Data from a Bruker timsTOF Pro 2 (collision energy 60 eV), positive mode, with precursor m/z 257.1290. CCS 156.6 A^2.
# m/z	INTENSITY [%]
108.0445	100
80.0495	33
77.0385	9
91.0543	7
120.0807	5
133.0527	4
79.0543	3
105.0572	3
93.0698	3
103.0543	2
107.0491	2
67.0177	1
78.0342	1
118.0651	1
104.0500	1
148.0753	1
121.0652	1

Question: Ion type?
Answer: [M+H]+
Question: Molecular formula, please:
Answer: C15H16N2O2
Question: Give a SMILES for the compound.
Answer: Cc1ccc2c(c1)OCCN2C(=O)c1ccn(C)c1
